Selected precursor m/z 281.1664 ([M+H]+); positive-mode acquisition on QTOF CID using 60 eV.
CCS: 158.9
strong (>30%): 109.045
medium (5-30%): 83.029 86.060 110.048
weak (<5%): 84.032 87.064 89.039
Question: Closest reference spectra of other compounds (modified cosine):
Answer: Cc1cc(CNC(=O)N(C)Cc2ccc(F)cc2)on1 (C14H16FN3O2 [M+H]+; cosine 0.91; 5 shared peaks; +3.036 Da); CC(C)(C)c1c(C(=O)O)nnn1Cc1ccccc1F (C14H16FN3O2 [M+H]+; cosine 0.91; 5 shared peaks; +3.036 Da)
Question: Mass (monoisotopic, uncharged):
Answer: 280.1587
Question: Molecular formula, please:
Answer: C15H21FN2O2
Question: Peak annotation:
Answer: 109.045 C7H6F+, 86.060 C4H8NO+
Question: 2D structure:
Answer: CC(CCc1cccc(F)c1)N1CCOC(C(N)=O)C1
